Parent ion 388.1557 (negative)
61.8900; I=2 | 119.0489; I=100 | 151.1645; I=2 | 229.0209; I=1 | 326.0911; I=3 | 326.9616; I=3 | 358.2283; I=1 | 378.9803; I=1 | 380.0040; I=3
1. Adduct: [M-H]-
2. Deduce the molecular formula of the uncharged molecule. C24H23NO4
3. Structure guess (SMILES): Cc1cccc(COc2cccc(CC(=O)Nc3cccc(CC(=O)O)c3)c2)c1
4. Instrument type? Bruker timsTOF Pro 2
5. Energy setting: 60 eV
6. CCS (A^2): 211.5
